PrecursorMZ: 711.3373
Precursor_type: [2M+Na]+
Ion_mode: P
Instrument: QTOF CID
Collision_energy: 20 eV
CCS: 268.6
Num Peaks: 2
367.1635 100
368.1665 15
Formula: C19H24N2O4
Fragments: 367.1635 C19H24N2NaO4+
